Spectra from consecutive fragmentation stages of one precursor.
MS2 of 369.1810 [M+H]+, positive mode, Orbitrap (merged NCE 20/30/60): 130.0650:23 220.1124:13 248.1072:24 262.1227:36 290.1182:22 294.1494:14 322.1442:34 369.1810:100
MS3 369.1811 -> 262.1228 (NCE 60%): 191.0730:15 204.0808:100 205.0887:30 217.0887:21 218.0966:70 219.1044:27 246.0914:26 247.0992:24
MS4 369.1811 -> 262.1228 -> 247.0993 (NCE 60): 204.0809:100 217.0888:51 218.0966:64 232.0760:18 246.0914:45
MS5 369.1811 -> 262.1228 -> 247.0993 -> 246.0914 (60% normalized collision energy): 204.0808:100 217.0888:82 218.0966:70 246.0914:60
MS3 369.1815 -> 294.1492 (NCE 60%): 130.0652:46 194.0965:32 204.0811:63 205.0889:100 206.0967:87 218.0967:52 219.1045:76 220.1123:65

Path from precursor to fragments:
C21H25N2O4+ -(C3H9NO3)-> C18H16NO+ -(CH3)-> C17H13NO+ -(H)-> C17H12NO+
C21H25N2O4+ -(C2H5NO2)-> C19H20NO2+
Q: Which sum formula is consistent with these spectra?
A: C21H24N2O4
Q: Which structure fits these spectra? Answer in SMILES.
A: c1ccc2c3c([nH]c2c1)C(=O)CC1C(=CC)C[N+](C)([O-])C(C3)C1C(=O)OC
